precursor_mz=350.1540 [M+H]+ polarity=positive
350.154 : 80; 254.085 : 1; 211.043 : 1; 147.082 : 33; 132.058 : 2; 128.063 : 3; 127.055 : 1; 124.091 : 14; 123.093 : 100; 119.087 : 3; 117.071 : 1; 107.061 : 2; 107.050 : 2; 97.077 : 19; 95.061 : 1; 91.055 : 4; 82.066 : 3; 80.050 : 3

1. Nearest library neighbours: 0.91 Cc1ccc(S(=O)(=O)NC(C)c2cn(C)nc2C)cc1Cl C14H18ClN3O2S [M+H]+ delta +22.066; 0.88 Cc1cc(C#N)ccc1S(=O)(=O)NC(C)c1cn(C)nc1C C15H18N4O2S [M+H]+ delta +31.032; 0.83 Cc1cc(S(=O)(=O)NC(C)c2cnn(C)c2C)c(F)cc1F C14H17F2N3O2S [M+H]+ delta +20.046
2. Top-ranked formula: C17H23N3O3S
3. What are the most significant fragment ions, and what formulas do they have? 147.082 C10H11O+, 123.093 C7H11N2+, 97.077 C5H9N2+, 91.055 C7H7+
4. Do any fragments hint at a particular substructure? 107.050 = hydroxybenzyl; 91.055 = benzyl/tropylium
5. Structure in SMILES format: Cc1nn(C)cc1C(C)NS(=O)(=O)CCc1ccc2c(c1)CCO2
6. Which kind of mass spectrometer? Bruker timsTOF Pro 2
7. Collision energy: 20/40/60 eV combined
8. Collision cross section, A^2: 182.7
